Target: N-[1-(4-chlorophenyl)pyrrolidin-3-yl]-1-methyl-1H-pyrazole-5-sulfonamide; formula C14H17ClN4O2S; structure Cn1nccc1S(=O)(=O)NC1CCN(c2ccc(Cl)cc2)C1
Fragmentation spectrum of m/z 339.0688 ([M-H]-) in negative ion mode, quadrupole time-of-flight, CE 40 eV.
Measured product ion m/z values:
S above 30% of base peak: 160.019 / 339.069 [C14H16ClN4O2S-]. M 5-30%: 140.027 [C7H7ClN-] / 145.008 [C4H5N2O2S-] / 200.050 [C7H10N3O2S-] / 311.038 [C12H12ClN4O2S-] / 81.045 [C4H5N2-] / 77.966 [NO2S-] / 193.054 [C10H10ClN2-]. W below 5%: 247.076 / 96.057 / 111.001 [C6H4Cl-] / 165.022 [C8H6ClN2-] / 186.033 / 126.012 [C6H5ClN-].
Ion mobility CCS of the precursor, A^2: 178.1
